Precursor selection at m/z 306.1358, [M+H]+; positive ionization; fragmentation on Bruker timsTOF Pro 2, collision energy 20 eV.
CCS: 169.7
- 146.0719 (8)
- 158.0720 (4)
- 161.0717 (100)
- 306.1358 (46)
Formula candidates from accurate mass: C17H15N5O (+2.8 ppm), C17H23NS2 (+4.4 ppm), C9H19N7O3S (+5.0 ppm), C13H21ClFN3O2 (-6.9 ppm), C14H19N5OS (-8.2 ppm); 28 CHNOPSFCl formulas within 10 ppm. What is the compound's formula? C17H15N5O. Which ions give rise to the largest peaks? 161.0717 C9H9N2O+; 158.0720 C9H8N3+; 146.0719 C8H8N3+. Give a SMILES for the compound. c1cccc(-n2ncnc2CNc2cccc3c2C(=O)NC3)c1.
